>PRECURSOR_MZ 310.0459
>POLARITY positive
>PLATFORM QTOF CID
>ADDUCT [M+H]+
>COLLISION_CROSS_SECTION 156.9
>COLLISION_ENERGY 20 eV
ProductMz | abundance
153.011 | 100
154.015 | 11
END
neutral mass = 309.0380
formula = C12H11ClF3NO3
smiles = Cc1cccc(C(=O)NC(CC(=O)O)C(F)(F)F)c1Cl
